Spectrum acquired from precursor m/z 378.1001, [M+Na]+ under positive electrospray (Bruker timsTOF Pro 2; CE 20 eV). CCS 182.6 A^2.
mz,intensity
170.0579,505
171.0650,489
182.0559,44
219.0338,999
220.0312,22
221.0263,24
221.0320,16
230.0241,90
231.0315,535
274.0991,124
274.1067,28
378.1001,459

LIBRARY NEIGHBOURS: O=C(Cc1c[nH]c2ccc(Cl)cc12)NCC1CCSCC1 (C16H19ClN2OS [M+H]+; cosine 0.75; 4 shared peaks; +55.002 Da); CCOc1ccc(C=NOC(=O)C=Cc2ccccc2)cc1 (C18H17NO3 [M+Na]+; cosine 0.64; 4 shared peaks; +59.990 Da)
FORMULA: C17H17N5O2S
FRAGMENTS: 231.0315 C8H8N4NaOS+; 219.0338 C9H7N4OS+; 170.0579 C9H9NNaO+
SMILES: c1ccccc1NC(=O)C(C)S(=O)Cc1nnnn1-c1ccccc1
